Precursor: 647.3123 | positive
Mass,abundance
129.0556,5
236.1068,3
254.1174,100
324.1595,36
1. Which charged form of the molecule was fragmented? [2M+H]+
2. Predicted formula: C20H21NO3
3. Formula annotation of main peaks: 324.1595 C20H22NO3+, 254.1174 C16H16NO2+, 129.0556 C6H9O3+
4. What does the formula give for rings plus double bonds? 11
5. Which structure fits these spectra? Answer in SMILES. CC(C)C(=O)OCC(=O)N1c2ccccc2CCc2ccccc21
6. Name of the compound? 2-{2-azatricyclo[9.4.0.0,3,8]pentadeca-1(15),3,5,7,11,13-hexaen-2-yl}-2-oxoethyl 2-methylpropanoate
7. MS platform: Bruker timsTOF Pro 2
8. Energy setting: 40 eV
9. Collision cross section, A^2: 247.2
